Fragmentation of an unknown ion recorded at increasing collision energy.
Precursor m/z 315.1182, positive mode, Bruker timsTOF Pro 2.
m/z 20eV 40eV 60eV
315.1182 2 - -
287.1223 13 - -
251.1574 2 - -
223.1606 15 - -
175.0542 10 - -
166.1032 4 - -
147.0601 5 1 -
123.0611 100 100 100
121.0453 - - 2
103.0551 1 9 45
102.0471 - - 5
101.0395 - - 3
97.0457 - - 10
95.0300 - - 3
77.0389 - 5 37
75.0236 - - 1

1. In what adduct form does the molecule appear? [M+H]+
2. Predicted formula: C14H19FN2O3S
3. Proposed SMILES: CCC1C(=O)NCCN1S(=O)(=O)Cc1ccc(C)cc1F
